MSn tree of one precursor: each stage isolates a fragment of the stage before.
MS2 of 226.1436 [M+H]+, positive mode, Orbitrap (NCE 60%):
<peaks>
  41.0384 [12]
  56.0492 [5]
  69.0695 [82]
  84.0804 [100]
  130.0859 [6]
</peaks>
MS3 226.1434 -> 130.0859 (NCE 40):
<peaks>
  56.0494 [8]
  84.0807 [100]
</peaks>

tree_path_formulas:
C12H20NO3+ -(C6H8O)-> C6H12NO2+
Formula: C12H19NO3
Smiles: O=C(O)C1CCCCN1C(=O)C1CCCC1
